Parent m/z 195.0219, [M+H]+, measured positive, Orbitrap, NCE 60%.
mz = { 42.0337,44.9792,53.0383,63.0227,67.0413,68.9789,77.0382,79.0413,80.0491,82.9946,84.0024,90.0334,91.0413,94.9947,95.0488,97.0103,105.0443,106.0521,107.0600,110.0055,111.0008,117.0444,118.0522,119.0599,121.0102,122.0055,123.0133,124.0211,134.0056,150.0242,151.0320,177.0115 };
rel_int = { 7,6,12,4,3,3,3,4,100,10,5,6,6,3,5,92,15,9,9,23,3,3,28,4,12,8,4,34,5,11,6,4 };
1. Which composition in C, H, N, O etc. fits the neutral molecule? C8H6N2O2S
2. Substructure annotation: carboxylic acid, thiophene, pyrazole
3. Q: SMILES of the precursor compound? O=C(O)c1ccc(-c2ccn[nH]2)s1
